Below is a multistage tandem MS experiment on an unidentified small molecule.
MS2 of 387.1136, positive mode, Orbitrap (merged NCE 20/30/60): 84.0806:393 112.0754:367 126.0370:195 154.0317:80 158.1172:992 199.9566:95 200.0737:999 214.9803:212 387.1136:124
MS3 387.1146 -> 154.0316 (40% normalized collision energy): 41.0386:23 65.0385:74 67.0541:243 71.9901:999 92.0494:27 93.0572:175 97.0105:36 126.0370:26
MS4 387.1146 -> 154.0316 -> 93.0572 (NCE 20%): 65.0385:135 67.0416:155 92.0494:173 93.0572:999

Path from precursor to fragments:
C17H24ClN2O4S+ -(C10H16ClNO3)-> C7H8NOS+ -(CHOS)-> C6H7N+
Which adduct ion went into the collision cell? [M+H]+. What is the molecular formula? C17H23ClN2O4S. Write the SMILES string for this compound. c1c(NC(=S)N2CCC(C(=O)OCC)CC2)c(OC)cc(Cl)c1OC.
